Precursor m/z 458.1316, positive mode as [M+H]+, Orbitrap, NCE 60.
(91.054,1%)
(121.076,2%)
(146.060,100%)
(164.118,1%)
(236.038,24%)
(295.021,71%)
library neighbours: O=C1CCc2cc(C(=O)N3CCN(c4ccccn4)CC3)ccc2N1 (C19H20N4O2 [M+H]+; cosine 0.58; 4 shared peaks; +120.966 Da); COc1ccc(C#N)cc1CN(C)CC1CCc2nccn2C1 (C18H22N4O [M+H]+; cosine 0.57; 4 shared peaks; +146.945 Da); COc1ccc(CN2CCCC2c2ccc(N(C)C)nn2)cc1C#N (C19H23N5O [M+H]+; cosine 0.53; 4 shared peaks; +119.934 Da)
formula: C21H23N5O3S2
rdbe: 13
smiles: O=C(c1ccc(NC2=NC3CS(=O)(=O)CC3S2)cc1)N1CCN(c2ccccn2)CC1
